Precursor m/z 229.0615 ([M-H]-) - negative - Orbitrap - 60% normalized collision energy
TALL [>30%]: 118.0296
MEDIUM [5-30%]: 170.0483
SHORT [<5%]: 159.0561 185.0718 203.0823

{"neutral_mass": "230.0691", "candidate_formulas": "C10H12F2N2S (-0.6 ppm), C12H10N2O3 (-1.6 ppm), C7H11ClN6O (+2.1 ppm), C6H11N6O2P (+2.9 ppm), C7H10F4N2O2 (+4.1 ppm); 7 CHNOPSFCl formulas within 5 ppm", "formula": "C12H10N2O3", "fragments": "170.0483 C10H6N2O-", "smiles": "COc1ccccc1-c1ncc(C(=O)O)cn1"}
